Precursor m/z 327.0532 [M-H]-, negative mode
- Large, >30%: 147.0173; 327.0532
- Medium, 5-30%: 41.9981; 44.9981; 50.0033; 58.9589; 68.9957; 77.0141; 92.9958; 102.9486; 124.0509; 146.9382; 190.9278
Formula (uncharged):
C13H11F3N4OS
Compound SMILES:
O=C(Nc1nc2c(s1)CCCC2)c1nccc(C(F)(F)F)n1
Which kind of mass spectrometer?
Orbitrap ID-X, MSn scans merged into one pseudo-MS2
Collision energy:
NCE 20/40/45/60 merged
